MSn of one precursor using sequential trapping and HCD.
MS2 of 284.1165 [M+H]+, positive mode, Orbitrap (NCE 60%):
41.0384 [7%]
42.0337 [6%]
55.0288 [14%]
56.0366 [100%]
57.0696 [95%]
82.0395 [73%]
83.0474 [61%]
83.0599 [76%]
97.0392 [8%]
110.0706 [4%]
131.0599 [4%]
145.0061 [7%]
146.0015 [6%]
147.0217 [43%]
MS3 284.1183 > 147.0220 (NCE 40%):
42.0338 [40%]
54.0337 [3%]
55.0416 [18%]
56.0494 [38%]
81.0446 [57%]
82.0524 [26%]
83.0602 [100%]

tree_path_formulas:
C11H18N5O2S+ -(C7H11N3)-> C4H7N2O2S+
Question: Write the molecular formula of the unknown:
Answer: C11H17N5O2S
Question: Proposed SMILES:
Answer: Cn1nccc1S(=O)(=O)Nc1cnn(C(C)(C)C)c1
